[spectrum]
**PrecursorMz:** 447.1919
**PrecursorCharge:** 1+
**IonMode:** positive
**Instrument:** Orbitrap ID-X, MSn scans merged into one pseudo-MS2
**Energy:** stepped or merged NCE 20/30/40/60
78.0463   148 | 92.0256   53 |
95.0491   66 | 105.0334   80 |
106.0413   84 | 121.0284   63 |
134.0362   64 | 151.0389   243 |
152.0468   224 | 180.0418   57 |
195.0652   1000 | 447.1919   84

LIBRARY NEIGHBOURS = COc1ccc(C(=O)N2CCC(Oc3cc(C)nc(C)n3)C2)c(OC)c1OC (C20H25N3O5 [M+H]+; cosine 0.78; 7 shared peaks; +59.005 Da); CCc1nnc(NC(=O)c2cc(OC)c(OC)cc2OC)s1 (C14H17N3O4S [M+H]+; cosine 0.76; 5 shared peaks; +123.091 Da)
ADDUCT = [M+H]+
CANDIDATE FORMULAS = C11H27F5N8O3S (-0.2 ppm), C26H26N2O5 (+1.0 ppm), C19H24ClFN10 (-2.6 ppm), C12H28F5N6O4P (+3.7 ppm), C17H31ClF3N4O2P (+4.7 ppm); 98 CHNOPSFCl formulas within 5 ppm
FORMULA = C26H26N2O5
GROUPS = amide, methoxy, benzene ring
SMILES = COc1ccc(C(=O)Nc2ccc3c(c2)CN(C(=O)c2ccccc2)CC3)c(OC)c1OC
